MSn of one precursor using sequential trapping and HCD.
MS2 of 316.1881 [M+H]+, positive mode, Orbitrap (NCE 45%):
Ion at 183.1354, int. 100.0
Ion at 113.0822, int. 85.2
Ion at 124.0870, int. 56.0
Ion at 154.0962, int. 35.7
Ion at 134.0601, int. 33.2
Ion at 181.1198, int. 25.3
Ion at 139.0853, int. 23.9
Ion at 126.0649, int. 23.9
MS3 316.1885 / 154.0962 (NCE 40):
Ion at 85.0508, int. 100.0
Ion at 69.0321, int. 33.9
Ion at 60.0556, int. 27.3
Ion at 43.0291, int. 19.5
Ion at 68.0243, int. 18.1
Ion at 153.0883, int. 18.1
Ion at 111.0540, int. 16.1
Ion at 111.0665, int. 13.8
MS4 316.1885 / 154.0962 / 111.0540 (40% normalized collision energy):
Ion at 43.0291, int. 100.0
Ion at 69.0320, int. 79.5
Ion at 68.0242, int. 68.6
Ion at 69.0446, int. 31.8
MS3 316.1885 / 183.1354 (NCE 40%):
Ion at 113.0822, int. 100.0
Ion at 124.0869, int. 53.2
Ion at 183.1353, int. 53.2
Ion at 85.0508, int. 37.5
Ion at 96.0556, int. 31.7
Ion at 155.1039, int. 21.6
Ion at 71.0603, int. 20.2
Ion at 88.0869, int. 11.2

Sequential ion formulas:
C15H22N7O+, minus C10H12NO gives C5H10N6+, minus C2H5N gives C3H5N5+
C15H22N7O+, minus C8H7NO gives C7H15N6+
Question: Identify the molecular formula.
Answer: C15H21N7O
Question: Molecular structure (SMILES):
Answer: CCNc1nc(NCC)nc(NN=Cc2ccc(OC)cc2)n1
